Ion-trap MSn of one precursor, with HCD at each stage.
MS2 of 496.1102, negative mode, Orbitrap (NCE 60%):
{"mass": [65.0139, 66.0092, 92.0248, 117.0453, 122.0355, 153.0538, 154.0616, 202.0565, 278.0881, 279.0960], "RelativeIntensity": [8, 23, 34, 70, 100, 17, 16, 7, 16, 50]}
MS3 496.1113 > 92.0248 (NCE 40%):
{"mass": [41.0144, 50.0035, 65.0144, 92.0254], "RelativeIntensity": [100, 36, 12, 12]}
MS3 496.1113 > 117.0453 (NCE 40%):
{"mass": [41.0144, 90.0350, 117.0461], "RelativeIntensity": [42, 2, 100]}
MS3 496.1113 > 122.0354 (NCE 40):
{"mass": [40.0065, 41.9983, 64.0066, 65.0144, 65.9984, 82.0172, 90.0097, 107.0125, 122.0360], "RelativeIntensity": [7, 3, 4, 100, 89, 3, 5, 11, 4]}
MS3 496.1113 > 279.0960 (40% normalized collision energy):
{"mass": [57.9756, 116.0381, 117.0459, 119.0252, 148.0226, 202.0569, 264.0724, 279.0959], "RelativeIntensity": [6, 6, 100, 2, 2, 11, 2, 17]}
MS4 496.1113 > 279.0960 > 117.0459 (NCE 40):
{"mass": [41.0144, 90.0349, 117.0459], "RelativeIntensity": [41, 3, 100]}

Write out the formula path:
C23H22N5O4S2- -(C19H20N2O4S2)-> C4H2N3-
C23H22N5O4S2- -(C18H18N2O3S2)-> C5H4N3O-
C23H22N5O4S2- -(C6H7N3O4S)-> C17H15N2S-
ADDUCT	[M-H]-
FORMULA	C23H23N5O4S2
SMILES	CCc1ccc(-c2csc(Nc3ccc(S(=O)(=O)Nc4cc(OC)nc(OC)n4)cc3)n2)cc1
